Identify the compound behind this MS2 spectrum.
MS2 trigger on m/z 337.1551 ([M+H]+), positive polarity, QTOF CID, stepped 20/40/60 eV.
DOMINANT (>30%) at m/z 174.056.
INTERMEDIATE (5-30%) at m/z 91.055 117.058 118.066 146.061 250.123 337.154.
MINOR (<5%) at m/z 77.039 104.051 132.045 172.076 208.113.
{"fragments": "174.056 C10H8NO2+, 146.061 C9H8NO+, 118.066 C8H8N+", "diagnostic_ions": "91.055 = benzyl/tropylium, 77.039 = phenyl", "formula": "C20H20N2O3", "rdbe": "12", "smiles": "c1cccc(C2CN(C(=O)c3ccc4c(c3)CCC(=O)N4)CCO2)c1", "name": "6-(2-phenylmorpholine-4-carbonyl)-1,2,3,4-tetrahydroquinolin-2-one"}
